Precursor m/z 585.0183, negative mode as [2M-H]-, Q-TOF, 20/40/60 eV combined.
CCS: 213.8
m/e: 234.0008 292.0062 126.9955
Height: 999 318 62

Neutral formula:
C10H12ClNO5S
Fragment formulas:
292.0062 C10H11ClNO5S-; 126.9955 C6H4ClO-
Present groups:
carboxylic acid; sulfonamide; benzene ring; aryl chloride
Putative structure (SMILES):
CCNS(=O)(=O)c1ccc(OCC(=O)O)c(Cl)c1
